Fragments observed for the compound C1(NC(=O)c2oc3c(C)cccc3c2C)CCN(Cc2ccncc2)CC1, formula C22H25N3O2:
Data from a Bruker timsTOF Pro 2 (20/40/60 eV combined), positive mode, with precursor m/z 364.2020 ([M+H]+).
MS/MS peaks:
mass 80.0500; h 33; assignment C5H6N+ / mass 92.0501; h 109; assignment C6H6N+ / mass 115.0547; h 39; assignment C9H7+ / mass 117.0705; h 41; assignment C9H9+ / mass 121.0769; h 42; assignment C7H9N2+ / mass 147.0990; h 37 / mass 173.0606; h 368; assignment C11H9O2+ / mass 175.1240; h 450; assignment C11H15N2+ / mass 242.1185; h 33; assignment C15H16NO2+ / mass 364.2037; h 1000; assignment C22H26N3O2+
Ion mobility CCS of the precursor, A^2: 194.5
